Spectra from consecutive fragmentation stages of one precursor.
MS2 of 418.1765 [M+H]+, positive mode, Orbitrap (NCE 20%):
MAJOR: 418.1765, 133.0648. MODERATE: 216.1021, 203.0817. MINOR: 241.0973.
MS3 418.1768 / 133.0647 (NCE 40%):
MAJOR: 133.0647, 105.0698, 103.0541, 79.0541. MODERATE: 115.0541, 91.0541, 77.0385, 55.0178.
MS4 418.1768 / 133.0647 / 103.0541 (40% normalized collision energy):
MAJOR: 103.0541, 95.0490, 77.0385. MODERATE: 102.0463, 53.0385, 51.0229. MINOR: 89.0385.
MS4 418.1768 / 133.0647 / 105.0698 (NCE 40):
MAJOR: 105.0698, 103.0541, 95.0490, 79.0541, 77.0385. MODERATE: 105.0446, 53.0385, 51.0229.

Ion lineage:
C24H24N3O4+, minus C15H15N3O3 gives C9H9O+, minus CH2O gives C8H7+
C24H24N3O4+, minus C15H15N3O3 gives C9H9O+, minus CO gives C8H9+
formula: C24H23N3O4
smiles: C1Cc2ccccc2C(C(=O)N2CC(n3nc(-c4ccccc4OC)ccc3=O)C2)O1
